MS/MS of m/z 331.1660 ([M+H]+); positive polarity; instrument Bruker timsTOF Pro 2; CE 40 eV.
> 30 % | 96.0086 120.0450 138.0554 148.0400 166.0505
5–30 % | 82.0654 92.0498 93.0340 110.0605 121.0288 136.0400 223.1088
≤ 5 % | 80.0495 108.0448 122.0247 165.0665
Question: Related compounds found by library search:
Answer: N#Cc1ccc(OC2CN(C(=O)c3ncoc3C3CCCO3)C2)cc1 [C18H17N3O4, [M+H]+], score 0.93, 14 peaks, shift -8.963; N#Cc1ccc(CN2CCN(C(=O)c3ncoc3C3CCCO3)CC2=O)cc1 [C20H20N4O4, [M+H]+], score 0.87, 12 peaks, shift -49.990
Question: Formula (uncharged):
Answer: C18H22N2O4
Question: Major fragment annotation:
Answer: 166.0505 C8H8NO3+, 148.0400 C8H6NO2+, 138.0554 C7H8NO2+, 120.0450 C7H6NO+, 96.0086 C4H2NO2+
Question: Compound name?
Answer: N-[2-(2-methylphenoxy)propyl]-5-(oxolan-2-yl)-1,3-oxazole-4-carboxamide
Question: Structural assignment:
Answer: c1nc(C(=O)NCC(C)Oc2ccccc2C)c(C2CCCO2)o1
